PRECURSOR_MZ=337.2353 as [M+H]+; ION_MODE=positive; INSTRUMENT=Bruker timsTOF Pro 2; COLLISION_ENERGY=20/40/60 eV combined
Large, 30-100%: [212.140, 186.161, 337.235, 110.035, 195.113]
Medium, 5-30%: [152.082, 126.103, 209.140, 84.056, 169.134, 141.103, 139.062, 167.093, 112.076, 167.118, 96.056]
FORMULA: C16H28N6O2
SMILES: C(CNC(=O)Nc1ccnn1C(C)C)CN1CCC(C(N)=O)CC1
